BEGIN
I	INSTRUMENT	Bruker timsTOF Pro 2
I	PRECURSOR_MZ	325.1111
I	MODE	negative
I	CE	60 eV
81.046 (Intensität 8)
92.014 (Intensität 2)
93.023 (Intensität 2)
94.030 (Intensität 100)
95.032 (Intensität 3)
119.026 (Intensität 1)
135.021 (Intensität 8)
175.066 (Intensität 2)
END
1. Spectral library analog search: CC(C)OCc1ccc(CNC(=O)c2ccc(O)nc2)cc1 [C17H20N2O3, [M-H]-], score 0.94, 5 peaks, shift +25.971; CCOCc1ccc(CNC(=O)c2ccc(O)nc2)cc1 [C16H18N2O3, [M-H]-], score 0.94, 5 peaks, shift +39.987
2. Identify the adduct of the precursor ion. [M-H]-
3. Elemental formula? C17H15FN4O2
4. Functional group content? amide, benzene ring, pyridine, imidazole, aryl fluoride
5. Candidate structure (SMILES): Cc1nccn1-c1ccc(F)cc1CNC(=O)c1ccc(O)nc1
